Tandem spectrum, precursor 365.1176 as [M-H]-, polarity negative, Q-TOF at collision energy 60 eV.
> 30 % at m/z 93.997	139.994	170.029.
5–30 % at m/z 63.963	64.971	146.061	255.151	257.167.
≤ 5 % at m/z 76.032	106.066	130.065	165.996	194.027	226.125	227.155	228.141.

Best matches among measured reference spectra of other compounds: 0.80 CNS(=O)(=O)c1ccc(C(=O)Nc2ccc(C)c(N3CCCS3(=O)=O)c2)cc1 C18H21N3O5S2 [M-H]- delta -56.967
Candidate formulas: C17H22N2O5S (-0.2 ppm), C17H28ClFOS2 (-1.5 ppm), C18H23FN2OS2 (+3.5 ppm), C23H15FN4 (-8.7 ppm); 111 CHNOPSFCl formulas within 10 ppm
Top-ranked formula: C17H22N2O5S
Structure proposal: CNS(=O)(=O)c1ccc(C(=O)N2C(C(=O)O)CC3CCCCC32)cc1
